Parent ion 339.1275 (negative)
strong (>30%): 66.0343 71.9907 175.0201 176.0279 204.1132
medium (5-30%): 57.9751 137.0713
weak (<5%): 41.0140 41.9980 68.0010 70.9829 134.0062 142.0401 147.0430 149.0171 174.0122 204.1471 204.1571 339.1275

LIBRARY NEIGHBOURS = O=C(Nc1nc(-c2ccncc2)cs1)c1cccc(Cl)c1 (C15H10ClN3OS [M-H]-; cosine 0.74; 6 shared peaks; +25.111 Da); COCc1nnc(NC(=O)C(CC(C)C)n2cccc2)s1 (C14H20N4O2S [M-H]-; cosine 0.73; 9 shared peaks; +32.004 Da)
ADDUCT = [M-H]-
NEUTRAL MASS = 340.1358
FORMULA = C18H20N4OS
FRAGMENTS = 176.0279 C8H6N3S-; 174.0122 C8H4N3S-; 137.0713 C7H9N2O-; 66.0343 C4H4N-
SMILES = CC(C)CC(C(=O)Nc1nc(-c2cccnc2)cs1)n1cccc1
INSTRUMENT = Orbitrap ID-X
COLLISION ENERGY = 60% (normalized)
